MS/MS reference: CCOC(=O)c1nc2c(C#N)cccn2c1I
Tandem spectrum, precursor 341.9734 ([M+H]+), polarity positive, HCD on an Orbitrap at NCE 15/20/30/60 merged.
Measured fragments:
115.029 6
131.048 5
141.032 28 C8H3N3+
159.042 18 C8H5N3O+
267.936 43 C8H3IN3+
295.932 6 C9H3IN3O+
313.942 100 C9H5IN3O2+
341.973 61 C11H9IN3O2+
